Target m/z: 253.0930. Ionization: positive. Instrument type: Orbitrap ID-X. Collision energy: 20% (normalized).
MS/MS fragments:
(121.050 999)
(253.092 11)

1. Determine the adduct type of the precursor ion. [M+H]+
2. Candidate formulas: C8H14F2N4OS (+0.3 ppm), C10H12N4O4 (-0.5 ppm), C10H20O3S2 (+1.3 ppm), C5H12F4N4O3 (+4.6 ppm), C9H16O8 (+4.8 ppm); 8 CHNOPSFCl formulas within 5 ppm
3. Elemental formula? C10H12N4O4
4. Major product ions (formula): 121.050 C5H5N4+
5. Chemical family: Nucleosides, nucleotides, and analogues > Purine nucleosides
6. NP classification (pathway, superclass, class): Carbohydrates / Nucleosides / Purine nucleos(t)ides
7. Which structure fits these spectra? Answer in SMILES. OCC1OC(n2cnc3cncnc32)C(O)C1O
8. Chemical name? Nebularine
9. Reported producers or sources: Phellinus igniarius, Streptomyces yokosukanensis and others
